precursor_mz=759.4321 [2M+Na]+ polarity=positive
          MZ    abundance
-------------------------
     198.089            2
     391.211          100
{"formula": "C21H28N4O2", "fragments": "391.211 C21H28N4NaO2+", "smiles": "COc1ccccc1C1CCCN1C(=O)c1nnn(CC2CCCC2)c1C", "name": "1-(cyclopentylmethyl)-4-[2-(2-methoxyphenyl)pyrrolidine-1-carbonyl]-5-methyl-1H-1,2,3-triazole", "instrument": "Bruker timsTOF Pro 2", "collision_energy": "60 eV", "ccs": "278.3"}
